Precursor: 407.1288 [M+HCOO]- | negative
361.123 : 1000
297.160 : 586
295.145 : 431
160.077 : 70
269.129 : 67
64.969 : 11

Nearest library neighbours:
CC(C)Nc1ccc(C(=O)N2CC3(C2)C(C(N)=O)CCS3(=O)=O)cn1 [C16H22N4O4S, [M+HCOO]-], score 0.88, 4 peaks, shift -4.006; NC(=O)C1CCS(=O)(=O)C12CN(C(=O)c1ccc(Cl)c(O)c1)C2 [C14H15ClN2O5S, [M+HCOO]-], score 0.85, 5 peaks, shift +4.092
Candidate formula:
C18H22N2O4S
Proposed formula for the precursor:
C19H23N2O6S-
What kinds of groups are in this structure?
amide, sulfone, benzene ring
Canonical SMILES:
CNC(=O)C1CCS(=O)(=O)C12CN(C(=O)C1Cc3ccccc3C1)C2
Instrument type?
Bruker timsTOF Pro 2
Energy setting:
20 eV
CCS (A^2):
194.7
